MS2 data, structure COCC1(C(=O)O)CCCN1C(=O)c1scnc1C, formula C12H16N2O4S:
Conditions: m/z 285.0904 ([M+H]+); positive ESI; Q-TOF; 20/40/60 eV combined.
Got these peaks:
m/z = 82.0660, i = 84, label = C5H8N+; m/z = 98.0066, i = 67, label = C4H4NS+; m/z = 100.0223, i = 120, label = C4H6NS+; m/z = 114.0921, i = 223, label = C6H12NO+; m/z = 126.0015, i = 382, label = C5H4NOS+; m/z = 209.0749, i = 108, label = C10H13N2OS+; m/z = 253.0649, i = 105, label = C11H13N2O3S+; m/z = 285.0908, i = 1000, label = C12H17N2O4S+
CCS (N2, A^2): 160.6
